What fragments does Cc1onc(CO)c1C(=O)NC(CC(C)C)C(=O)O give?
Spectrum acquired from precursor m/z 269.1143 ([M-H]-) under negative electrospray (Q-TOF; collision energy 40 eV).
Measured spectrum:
strong (>30%): 82.066 82.029
medium (5-30%): 156.066 130.088 113.061
weak (<5%): 66.035
Collision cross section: 162.0
